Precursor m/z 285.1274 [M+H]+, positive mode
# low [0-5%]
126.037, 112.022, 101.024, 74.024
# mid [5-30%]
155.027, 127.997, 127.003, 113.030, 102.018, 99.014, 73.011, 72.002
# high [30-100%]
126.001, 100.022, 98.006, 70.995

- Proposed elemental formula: C13H20N2O3S
- Label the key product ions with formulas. 155.027 C6H7N2OS+, 126.001 C5H4NOS+, 100.022 C4H6NS+, 99.014 C4H5NS+, 98.006 C4H4NS+
- Substructures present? ester, amide, thiazole
- Structure, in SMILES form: O=C(c1scnc1C)N(CC(=O)OCC)CC(C)C
- MS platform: Bruker timsTOF Pro 2
- Collision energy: 60 eV
- CCS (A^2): 168.8
